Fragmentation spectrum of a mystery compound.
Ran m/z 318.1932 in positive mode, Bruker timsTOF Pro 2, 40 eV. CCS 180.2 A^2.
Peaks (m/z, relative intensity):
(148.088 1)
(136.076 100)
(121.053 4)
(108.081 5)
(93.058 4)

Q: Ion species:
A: [M+H]+
Q: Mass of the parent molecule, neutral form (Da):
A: 317.1852
Q: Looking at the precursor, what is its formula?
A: C16H24N5O2+
Q: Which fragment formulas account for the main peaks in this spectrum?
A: 136.076 C8H10NO+; 108.081 C7H10N+; 93.058 C6H7N+
Q: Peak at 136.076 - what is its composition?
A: C8H10NO+
Q: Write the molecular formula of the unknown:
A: C16H23N5O2
Q: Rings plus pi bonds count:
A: 8
Q: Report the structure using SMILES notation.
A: CCc1c(C(=O)NCC2CC(c3nnc[nH]3)CC2O)ccn1C
